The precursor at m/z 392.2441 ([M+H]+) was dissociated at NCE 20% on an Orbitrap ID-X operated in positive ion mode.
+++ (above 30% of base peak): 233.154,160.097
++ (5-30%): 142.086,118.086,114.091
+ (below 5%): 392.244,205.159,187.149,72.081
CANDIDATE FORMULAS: C15H33N7O3S (+0.7 ppm), C15H31ClFN9 (-1.7 ppm), C22H33NO5 (+2.4 ppm), C20H38FNOS2 (-2.7 ppm), C20H35F2NO2S (+3.0 ppm); 16 CHNOPSFCl formulas within 5 ppm
FORMULA: C22H33NO5
NP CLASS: Terpenoids / Sesquiterpenoids
SMILES: CC(=O)NC(C(=O)OC1CCC(C)(C)C2CC=C3C(=O)OCC3C12C)C(C)C
NAME: Berkedrimane A
REPORTED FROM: Penicillium solitum
